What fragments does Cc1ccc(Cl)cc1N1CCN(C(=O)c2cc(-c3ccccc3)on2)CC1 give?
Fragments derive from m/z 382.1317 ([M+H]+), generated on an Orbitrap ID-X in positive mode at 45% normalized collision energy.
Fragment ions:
strong (>30%): 339.0891 [C19H16ClN2O2+] 241.0972 [C14H13N2O2+] 190.0498 105.0334 168.0575 [C9H11ClN+]
medium (5-30%): 237.0789 [C12H14ClN2O+] 215.0817 [C12H11N2O2+] 133.0885 [C9H11N+] 208.0763 213.1022 [C13H13N2O+] 70.0286 [C3H4NO+] 171.0553 [C10H7N2O+] 170.0601 166.0418 [C9H9ClN+] 209.0839 [C11H14ClN2+] 116.0494 [C8H6N+] 184.0756 [C12H10NO+] 195.0681 [C10H12ClN2+]
weak (<5%): 131.0730 [C9H9N+] 56.0494 [C3H6N+]
